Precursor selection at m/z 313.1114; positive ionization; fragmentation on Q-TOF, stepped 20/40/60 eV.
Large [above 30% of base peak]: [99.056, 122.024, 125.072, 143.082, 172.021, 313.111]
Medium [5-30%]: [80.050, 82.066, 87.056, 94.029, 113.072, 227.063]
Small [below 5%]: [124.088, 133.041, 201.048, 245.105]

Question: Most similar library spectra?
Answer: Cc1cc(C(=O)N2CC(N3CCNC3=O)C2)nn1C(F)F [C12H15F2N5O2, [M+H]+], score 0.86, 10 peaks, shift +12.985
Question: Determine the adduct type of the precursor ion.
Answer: [M+H]+
Question: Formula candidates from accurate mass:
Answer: C13H14F2N4O3 (+2.3 ppm), C9H13FN10S (+3.8 ppm), C9H18F5N2O2P (+4.9 ppm); 46 CHNOPSFCl formulas within 10 ppm
Question: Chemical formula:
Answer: C13H14F2N4O3
Question: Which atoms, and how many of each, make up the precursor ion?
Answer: C13H15F2N4O3+
Question: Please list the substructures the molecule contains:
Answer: amide, urea, pyridine
Question: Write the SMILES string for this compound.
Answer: O=C(c1ccc(OC(F)F)nc1)N1CC(N2CCNC2=O)C1
